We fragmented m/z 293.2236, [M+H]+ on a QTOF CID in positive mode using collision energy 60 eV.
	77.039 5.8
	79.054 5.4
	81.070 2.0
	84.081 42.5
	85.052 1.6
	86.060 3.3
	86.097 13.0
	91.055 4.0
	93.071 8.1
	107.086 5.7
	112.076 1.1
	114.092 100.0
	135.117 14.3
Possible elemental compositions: C15H33O3P (-1.4 ppm), C10H28N8S (+1.9 ppm), C17H28N2O2 (+4.3 ppm), C10H25FN8O (+9.5 ppm); 10 CHNOPSFCl formulas within 10 ppm
Neutral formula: C17H28N2O2
Deduce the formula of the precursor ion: C17H29N2O2+
Mass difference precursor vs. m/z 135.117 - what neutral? C7H14N2O2
Which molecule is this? N-(adamantan-2-yl)-4-ethylmorpholine-3-carboxamide
What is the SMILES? C1CN(CC)C(C(=O)NC2C3CC4CC(C3)CC2C4)CO1
